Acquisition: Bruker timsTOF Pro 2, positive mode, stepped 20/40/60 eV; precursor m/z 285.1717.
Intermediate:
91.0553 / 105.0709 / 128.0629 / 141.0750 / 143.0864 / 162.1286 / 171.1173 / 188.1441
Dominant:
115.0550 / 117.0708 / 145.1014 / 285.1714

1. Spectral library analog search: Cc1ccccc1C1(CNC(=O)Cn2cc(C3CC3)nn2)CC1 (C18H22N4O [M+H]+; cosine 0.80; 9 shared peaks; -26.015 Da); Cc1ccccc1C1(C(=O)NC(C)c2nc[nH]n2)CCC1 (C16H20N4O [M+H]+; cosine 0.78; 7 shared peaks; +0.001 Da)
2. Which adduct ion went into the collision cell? [M+H]+
3. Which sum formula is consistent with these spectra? C16H20N4O
4. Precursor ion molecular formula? C16H21N4O+
5. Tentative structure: Cc1ccccc1C1(CNC(=O)C(C)n2cncn2)CC1
